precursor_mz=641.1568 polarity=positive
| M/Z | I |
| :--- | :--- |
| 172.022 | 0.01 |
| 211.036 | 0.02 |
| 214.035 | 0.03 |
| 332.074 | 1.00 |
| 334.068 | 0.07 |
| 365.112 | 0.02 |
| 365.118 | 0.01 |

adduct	[2M+Na]+
neutral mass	309.0835
formula	C15H16FNO3S
instrument	Bruker timsTOF Pro 2
collision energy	40 eV
ccs	237.5
